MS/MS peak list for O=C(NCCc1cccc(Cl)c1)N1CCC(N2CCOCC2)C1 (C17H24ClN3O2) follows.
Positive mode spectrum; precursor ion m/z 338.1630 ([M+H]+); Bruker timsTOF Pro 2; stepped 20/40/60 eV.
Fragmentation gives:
338.164 / 100 [C17H25ClN3O2+]
183.113 / 39 [C9H15N2O2+]
157.134 / 7 [C8H17N2O+]
155.082 / 39 [C7H11N2O2+]
140.108 / 7 [C8H14NO+]
139.032 / 2 [C8H8Cl+]
129.103 / 8 [C6H13N2O+]
112.076 / 5 [C6H10NO+]
103.055 / 2 [C8H7+]
100.076 / 6 [C5H10NO+]
98.061 / 2 [C5H8NO+]
